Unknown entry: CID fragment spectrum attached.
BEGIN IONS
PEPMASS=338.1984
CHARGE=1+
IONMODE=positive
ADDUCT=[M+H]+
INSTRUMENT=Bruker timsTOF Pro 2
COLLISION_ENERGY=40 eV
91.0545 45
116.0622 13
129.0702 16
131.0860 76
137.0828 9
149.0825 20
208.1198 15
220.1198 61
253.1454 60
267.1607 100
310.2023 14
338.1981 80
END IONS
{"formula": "C19H23N5O", "smiles": "CC1c2ccccc2CCN1c1cc(N2CCN(C)C(=O)C2)ncn1"}
